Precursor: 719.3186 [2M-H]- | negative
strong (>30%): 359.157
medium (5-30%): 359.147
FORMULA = C18H24N4O2S
INSTRUMENT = Bruker timsTOF Pro 2
COLLISION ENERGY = stepped 20/40/60 eV
CCS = 262.4
